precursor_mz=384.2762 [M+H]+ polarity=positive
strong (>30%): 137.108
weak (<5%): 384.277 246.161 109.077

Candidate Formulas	C22H33N5O (+1.1 ppm), C18H38FNO6 (+1.6 ppm), C19H34FN5O2 (-1.9 ppm), C21H38ClN3O (-3.7 ppm); 19 CHNOPSFCl formulas within 10 ppm
Formula	C22H33N5O
Smiles	C1CCN(Cc2cccc(CNCc3c(C)nn(CC)c3C)c2)CC1C(N)=O
Name	1-{[3-({[(1-ethyl-3,5-dimethyl-1H-pyrazol-4-yl)methyl]amino}methyl)phenyl]methyl}piperidine-3-carboxamide
Instrument	Bruker timsTOF Pro 2
Collision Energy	20 eV
Ccs	184.8
